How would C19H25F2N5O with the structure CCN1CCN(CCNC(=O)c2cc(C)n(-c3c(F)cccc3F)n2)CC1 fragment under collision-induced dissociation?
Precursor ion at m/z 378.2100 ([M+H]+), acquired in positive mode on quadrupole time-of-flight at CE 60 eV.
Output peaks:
mz,intensity
220.069,100
221.052,40
152.031,10
140.031,8
173.052,6
264.094,4
84.081,4
178.034,4
